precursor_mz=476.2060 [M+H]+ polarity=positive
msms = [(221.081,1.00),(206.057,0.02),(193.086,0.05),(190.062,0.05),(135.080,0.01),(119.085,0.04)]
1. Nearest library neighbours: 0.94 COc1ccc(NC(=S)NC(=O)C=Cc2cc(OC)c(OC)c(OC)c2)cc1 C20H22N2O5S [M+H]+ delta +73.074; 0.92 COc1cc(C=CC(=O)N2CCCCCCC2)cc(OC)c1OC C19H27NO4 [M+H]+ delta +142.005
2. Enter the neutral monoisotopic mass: 475.1995
3. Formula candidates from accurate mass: C14H32ClFN9O4P (0.0 ppm), C28H29NO6 (-1.6 ppm), C24H31ClFN5S (+3.1 ppm), C22H35Cl2N3O4 (-3.7 ppm); 101 CHNOPSFCl formulas within 5 ppm
4. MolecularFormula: C28H29NO6
5. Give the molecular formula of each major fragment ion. 221.081 C12H13O4+, 193.086 C11H13O3+, 190.062 C11H10O3+, 119.085 C9H11+
6. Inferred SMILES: COc1cc(C=Cc2ccc(NC(=O)C=Cc3cc(OC)c(OC)c(OC)c3)cc2)cc(OC)c1
7. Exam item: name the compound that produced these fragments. STAT3-IN-1
8. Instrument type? Orbitrap ID-X
9. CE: NCE 30%
